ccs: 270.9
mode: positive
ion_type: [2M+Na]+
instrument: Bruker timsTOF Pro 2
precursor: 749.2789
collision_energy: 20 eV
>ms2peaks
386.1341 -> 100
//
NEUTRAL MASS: 363.1446
FORMULA: C20H20F3NO2
